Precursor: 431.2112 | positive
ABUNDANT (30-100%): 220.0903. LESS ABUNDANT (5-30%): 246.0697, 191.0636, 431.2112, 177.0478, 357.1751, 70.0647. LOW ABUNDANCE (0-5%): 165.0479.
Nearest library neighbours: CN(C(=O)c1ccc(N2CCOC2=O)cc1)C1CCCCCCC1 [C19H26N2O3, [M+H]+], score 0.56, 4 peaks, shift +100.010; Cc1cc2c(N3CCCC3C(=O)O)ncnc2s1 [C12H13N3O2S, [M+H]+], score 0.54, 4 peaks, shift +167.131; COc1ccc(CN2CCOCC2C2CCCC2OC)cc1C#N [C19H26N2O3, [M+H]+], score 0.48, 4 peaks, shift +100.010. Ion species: [M+H]+. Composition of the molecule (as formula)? C22H30N4O3S. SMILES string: CCOC(=O)C1CCC(CNC(=O)N2CCCn3nc(-c4cccs4)cc3C2)CC1. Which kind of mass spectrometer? Orbitrap ID-X. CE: NCE 30%.
